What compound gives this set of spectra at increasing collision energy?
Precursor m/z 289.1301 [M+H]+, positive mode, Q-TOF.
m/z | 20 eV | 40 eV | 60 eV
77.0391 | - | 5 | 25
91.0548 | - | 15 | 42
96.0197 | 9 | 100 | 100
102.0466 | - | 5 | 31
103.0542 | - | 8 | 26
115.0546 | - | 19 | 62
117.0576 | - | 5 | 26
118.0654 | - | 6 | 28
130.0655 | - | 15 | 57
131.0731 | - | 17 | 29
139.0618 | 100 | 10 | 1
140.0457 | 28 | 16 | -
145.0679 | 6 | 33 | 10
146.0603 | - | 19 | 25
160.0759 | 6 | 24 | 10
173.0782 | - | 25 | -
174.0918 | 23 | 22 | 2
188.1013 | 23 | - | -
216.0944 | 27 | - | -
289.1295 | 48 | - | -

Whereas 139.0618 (C5H7N4O+) is the most intense fragment under gentle conditions, 96.0197 (C3H2N3O+) prevails under harsh ones.
Q: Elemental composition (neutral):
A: C14H16N4O3
Q: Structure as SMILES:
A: COc1cccc(C2CN(C(=O)c3c[nH]nn3)CCO2)c1
